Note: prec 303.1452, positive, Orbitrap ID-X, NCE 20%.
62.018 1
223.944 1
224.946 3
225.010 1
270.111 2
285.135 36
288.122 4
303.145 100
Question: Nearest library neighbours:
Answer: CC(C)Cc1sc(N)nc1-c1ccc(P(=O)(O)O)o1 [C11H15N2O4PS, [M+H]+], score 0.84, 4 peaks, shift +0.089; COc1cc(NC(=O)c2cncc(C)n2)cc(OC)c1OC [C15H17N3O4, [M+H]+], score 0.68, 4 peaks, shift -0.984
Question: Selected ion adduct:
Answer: [M+H]+
Question: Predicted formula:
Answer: C15H18N4O3
Question: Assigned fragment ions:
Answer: 288.122 C14H16N4O3+; 285.135 C15H17N4O2+
Question: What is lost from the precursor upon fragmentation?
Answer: CH3 (a methyl radical) to 288.122; H2O (water) to 285.135
Question: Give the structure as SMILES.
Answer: Cc1c(NC(=O)c2c(C(=O)O)cnn2C)cccc1N(C)C
